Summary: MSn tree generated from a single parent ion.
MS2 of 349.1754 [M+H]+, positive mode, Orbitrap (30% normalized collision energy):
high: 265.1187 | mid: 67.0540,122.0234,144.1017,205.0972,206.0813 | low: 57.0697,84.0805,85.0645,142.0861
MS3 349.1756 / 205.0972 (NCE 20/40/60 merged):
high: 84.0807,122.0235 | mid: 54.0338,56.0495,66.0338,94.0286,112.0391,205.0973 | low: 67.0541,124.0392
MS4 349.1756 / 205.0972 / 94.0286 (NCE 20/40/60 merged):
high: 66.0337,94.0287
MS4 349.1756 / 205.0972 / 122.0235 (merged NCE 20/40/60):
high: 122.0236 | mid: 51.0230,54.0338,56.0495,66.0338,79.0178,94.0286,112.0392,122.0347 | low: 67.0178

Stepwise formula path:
C18H25N2O5+, minus C7H12O3 gives C11H13N2O2+, minus C6H9NO gives C5H4NO+
C18H25N2O5+, minus C7H12O3 gives C11H13N2O2+, minus C5H9N gives C6H4NO2+
1. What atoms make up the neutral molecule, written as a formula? C18H24N2O5
2. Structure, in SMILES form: COC(=O)C1CCCCN1C(=O)c1ccc(OC2CCOCC2)nc1
